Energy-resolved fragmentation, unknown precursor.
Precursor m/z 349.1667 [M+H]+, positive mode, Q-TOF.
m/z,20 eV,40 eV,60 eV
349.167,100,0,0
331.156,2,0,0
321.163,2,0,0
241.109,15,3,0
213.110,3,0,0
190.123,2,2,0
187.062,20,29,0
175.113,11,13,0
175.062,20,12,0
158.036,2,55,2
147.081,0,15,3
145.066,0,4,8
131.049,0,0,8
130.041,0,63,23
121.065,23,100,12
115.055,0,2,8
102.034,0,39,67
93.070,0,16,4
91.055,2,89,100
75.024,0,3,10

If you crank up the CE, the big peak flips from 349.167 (C20H21N4O2+) to 91.055 (C7H7+).
Fragment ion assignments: 241.109 C13H13N4O+; 187.062 C9H7N4O+; 175.113 C12H15O+; 175.062 C8H7N4O+; 158.036 C8H4N3O+; 147.081 C10H11O+; 130.041 C7H4N3+; 121.065 C8H9O+. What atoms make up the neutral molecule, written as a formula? C20H20N4O2. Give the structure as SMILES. COc1ccccc1C1CCCCN1C(=O)c1nnc2ccccc2n1.
